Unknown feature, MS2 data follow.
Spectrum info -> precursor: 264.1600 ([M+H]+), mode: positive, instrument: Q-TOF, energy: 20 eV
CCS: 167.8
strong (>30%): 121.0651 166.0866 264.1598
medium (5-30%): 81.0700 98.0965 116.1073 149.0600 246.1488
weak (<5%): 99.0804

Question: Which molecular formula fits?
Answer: C15H21NO3
Question: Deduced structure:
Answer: Cc1ccc(CC(=O)NC2CCC(O)CC2)cc1O
